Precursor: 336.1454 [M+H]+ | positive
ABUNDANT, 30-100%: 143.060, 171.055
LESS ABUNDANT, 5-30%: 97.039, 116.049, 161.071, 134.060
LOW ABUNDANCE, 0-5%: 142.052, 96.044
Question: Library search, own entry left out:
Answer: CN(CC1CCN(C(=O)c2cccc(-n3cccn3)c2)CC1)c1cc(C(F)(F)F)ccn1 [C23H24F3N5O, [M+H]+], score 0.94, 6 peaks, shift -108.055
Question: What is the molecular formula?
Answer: C18H17N5O2
Question: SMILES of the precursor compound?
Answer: O=C(c1cccc(-n2cccn2)c1)N1CCC(Oc2ncccn2)C1
Question: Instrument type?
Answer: Orbitrap ID-X
Question: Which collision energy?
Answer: NCE 60
